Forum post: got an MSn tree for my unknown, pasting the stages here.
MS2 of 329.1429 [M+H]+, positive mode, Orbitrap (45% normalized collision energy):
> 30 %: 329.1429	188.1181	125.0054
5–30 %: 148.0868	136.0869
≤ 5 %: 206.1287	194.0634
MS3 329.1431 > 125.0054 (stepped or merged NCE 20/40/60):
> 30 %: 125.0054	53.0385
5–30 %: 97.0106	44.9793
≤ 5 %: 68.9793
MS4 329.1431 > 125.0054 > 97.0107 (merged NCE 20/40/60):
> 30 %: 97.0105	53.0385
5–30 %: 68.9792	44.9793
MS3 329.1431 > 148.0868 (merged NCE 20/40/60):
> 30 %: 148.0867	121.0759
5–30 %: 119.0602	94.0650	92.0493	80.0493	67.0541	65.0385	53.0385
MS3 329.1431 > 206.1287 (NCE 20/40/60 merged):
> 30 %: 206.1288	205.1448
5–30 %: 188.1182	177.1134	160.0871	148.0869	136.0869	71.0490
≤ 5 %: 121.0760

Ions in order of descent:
C17H21N4OS+ -(C11H16N4)-> C6H5OS+ -(CO)-> C5H5S+
C17H21N4OS+ -(C9H11NOS)-> C8H10N3+
Formula	C17H20N4OS
Name	N-(1-{5H,6H,7H-CYCLOPENTA[D]PYRIMIDIN-4-YL}PYRROLIDIN-3-YL)-5-METHYLTHIOPHENE-2-CARBOXAMIDE
Smiles	Cc1ccc(C(=O)NC2CCN(c3ncnc4c3CCC4)C2)s1
